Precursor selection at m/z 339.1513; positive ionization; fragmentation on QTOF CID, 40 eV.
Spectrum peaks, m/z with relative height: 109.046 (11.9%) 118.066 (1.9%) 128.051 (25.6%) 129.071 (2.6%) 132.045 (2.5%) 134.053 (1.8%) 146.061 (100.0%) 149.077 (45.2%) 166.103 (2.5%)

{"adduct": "[M+H]+", "neutral_mass": "338.1431", "candidate_formulas": "C17H20F2N2O3 (-0.5 ppm), C19H24ClFO2 (-2.6 ppm), C20H19FN2O2 (+2.9 ppm), C13H24FN2O5P (+9.9 ppm); 52 CHNOPSFCl formulas within 10 ppm", "formula": "C20H19FN2O2", "fragments": "149.077 C10H10F+, 146.061 C9H8NO+, 109.046 C7H6F+", "groups": "amide; lactam; benzene ring; pyrrolidine; aryl fluoride", "smiles": "c1cc(F)ccc1C1CCCN1C(=O)CC1C(=O)Nc2ccccc21"}
